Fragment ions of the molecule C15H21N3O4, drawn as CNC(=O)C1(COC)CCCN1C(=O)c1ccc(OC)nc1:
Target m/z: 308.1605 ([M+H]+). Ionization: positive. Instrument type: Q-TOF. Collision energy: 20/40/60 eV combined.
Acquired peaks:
Ion m/z,rel_int [%],label
308.1607,21,C15H22N3O4+
277.1194,4,C14H17N2O4+
276.1349,6,C14H18N3O3+
249.1242,38,C13H17N2O3+
138.0551,5,C7H8NO2+
136.0399,100,C7H6NO2+
114.0918,7,C6H12NO+
109.0523,10,C6H7NO+
108.0446,12,C6H6NO+
95.0126,11,C5H3O2+
93.0210,4,C5H3NO+
82.0651,3,C5H8N+
80.0498,4,C5H6N+
78.0337,3,C5H4N+
